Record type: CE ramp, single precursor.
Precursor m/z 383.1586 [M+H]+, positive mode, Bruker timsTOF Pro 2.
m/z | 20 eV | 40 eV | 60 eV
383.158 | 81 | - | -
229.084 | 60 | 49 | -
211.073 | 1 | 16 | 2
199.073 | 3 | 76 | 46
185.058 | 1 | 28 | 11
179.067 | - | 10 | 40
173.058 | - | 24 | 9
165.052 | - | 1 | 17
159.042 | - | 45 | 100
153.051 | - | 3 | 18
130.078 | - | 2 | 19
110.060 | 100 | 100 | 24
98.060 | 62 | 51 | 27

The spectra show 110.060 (C6H8NO+) as the strongest signal at low energy, with 159.042 (C8H6F3+) taking its place at high energy.
Question: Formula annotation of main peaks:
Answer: 229.084 C12H12F3O+; 211.073 C12H10F3+; 199.073 C11H10F3+; 185.058 C10H8F3+; 179.067 C11H9F2+; 173.058 C9H8F3+; 165.052 C10H7F2+; 159.042 C8H6F3+
Question: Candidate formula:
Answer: C19H21F3N2O3
Question: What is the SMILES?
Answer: Cc1noc(C)c1CNC(=O)C1(c2cccc(C(F)(F)F)c2)CCOCC1
